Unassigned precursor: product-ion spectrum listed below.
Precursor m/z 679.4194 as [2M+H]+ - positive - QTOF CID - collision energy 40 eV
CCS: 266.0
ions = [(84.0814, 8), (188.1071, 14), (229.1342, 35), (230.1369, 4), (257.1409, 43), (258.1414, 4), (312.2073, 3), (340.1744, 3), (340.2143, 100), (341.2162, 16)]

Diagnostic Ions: 84.0814 = tetrahydropyridinium (piperidine type)
Formula: C19H25N5O
Groups: amide, secondary amine, benzene ring, piperidine
Name: 7-methyl-1-[5-methyl-1-(piperidin-4-yl)-1H-1,2,3-triazole-4-carbonyl]-1,2,3,4-tetrahydroquinoline
Smiles: Cc1ccc2c(c1)N(C(=O)c1nnn(C3CCNCC3)c1C)CCC2
